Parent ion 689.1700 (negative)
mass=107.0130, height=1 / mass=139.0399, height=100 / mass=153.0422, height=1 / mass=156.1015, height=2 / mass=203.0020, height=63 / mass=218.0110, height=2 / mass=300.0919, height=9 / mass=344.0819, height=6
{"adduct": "[2M-H]-", "formula": "C14H19NO7S", "fragments": "344.0819 C14H18NO7S-; 300.0919 C13H18NO5S-; 203.0020 C7H7O5S-; 139.0399 C7H7O3-", "smiles": "COC(=O)c1cc(S(=O)(=O)N2CCCCC2(C)C(=O)O)oc1C", "instrument": "Bruker timsTOF Pro 2", "collision_energy": "60 eV", "ccs": "236.2"}
